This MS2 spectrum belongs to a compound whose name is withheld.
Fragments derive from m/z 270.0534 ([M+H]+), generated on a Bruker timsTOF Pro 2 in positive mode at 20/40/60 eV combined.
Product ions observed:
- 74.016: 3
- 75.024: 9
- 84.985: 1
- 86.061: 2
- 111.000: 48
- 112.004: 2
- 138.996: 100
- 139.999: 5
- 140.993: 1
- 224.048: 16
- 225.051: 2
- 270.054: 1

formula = C12H12ClNO4
smiles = O=C(NC1CCOC1C(=O)O)c1ccccc1Cl
